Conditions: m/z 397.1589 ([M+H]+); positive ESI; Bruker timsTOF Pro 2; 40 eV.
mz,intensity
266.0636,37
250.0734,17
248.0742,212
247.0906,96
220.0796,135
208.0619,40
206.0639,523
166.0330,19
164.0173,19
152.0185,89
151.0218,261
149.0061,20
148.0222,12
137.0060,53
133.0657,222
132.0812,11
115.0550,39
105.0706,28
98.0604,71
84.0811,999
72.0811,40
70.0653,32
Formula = C22H24N2O3S
Smiles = O=C(NC1c2ccccc2CC1O)c1ccccc1SCC(=O)N1CCCC1
